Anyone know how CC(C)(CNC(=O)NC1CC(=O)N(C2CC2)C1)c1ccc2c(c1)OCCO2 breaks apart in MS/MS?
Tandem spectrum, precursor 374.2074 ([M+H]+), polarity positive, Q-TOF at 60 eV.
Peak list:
INTENSE: m/z 149.0605 [C9H9O2+] / 96.0815 [C6H10N+] / 124.0766 [C7H10NO+]
MODERATE: m/z 136.0524 [C6H6N3O+] / 82.0656 [C5H8N+] / 163.0762 [C10H11O2+] / 123.0444 [C7H7O2+] / 121.0657 [C8H9O+]
FAINT: m/z 137.0605 [C8H9O2+] / 68.0500 [C4H6N+] / 91.0552 [C7H7+] / 103.0554 [C8H7+]
Ion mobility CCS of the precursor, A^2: 183.9
